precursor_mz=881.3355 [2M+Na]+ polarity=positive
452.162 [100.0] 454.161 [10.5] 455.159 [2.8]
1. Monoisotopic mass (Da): 429.1722
2. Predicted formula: C22H27N3O4S
3. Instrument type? Bruker timsTOF Pro 2
4. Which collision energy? 40 eV
5. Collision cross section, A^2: 280.2
